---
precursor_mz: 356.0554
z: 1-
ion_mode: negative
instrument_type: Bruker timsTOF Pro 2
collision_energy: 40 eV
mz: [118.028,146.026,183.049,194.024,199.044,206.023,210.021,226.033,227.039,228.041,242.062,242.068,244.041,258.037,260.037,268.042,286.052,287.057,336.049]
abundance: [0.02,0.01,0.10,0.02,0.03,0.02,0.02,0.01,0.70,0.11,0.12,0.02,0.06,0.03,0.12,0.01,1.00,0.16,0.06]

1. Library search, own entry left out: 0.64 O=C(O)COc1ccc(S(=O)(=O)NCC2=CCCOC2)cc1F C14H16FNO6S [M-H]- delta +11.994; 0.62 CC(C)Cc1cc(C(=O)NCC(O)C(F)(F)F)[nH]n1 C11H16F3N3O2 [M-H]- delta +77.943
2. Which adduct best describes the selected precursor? [M-H]-
3. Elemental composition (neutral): C16H11F4NO4
4. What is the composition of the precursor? C16H10F4NO4-
5. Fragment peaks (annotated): 336.049 C16H9F3NO4-, 286.052 C15H9FNO4-, 242.062 C14H9FNO2-, 227.039 C13H6FNO2-
6. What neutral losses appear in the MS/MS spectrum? FH (hydrogen fluoride) to 336.049
7. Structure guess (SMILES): COC(=O)c1cc(NC(=O)c2ccccc2OC(F)F)c(F)cc1F
8. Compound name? methyl 5-[2-(difluoromethoxy)benzamido]-2,4-difluorobenzoate
